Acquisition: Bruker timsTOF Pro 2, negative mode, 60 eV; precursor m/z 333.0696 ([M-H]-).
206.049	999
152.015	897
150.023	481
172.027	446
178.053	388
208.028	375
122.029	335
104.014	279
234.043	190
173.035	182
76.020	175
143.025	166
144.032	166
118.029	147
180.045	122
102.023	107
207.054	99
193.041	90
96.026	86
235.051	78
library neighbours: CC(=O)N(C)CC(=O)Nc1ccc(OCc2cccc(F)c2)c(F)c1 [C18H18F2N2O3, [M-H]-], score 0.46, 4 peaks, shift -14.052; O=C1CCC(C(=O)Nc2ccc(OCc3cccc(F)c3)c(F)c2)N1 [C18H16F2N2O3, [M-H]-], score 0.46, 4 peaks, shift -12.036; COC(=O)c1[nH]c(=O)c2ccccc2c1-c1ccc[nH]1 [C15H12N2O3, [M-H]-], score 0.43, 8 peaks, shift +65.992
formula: C16H12F2N2O4
fragments: 173.035 C9H5N2O2-; 172.027 C9H4N2O2-; 150.023 C7H3FN2O-; 144.032 C8H4N2O-; 143.025 C8H3N2O-; 122.029 C6H3FN2-; 118.029 C7H4NO-
smiles: CC(=O)Nc1cc(NC(=O)c2cccc(C(=O)O)c2)c(F)cc1F
name: 3-[(5-acetamido-2,4-difluorophenyl)carbamoyl]benzoic acid
